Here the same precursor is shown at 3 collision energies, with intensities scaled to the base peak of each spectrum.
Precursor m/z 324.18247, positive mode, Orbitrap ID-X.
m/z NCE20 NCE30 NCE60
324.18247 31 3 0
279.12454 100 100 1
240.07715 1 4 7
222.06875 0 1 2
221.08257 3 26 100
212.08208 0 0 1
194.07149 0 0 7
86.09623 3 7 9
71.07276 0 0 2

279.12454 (C16H15N4O+) dominates at low energy and 221.08257 (C13H9N4+) at high energy.
1. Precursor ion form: [M+H]+
2. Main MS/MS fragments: 279.12454 C16H15N4O+, 221.08257 C13H9N4+
3. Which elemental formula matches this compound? C18H21N5O
4. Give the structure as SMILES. CC(CN(C)C)NC(=O)c1cccc2[nH]c(-c3ccncc3)nc12
